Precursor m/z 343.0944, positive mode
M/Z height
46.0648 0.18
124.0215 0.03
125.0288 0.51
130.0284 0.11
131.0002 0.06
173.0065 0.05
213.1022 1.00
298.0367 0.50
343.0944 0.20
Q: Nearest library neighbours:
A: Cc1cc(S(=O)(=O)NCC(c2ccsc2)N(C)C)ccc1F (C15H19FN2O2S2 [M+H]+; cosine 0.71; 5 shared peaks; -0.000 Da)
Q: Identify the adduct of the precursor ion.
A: [M+H]+
Q: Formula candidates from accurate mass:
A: C10H11F5N6O2 (+2.2 ppm), C17H15ClN4O2 (-3.6 ppm), C23H12F2O (+4.4 ppm), C10H19F4O6P (+4.6 ppm); 54 CHNOPSFCl formulas within 5 ppm
Q: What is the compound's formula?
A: C17H15ClN4O2
Q: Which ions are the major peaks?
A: 298.0367 C15H9ClN3O2+; 213.1022 C13H13N2O+; 131.0002 C4H4ClN2O+; 130.0284 C8H4NO+
Q: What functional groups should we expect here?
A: amide, nitrile, benzene ring, piperidine, pyrimidine, aryl chloride
Q: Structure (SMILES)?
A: N#Cc1cccc(C(=O)N2CCC(Oc3ncc(Cl)cn3)CC2)c1
Q: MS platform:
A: Orbitrap ID-X
Q: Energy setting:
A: 20% (normalized)
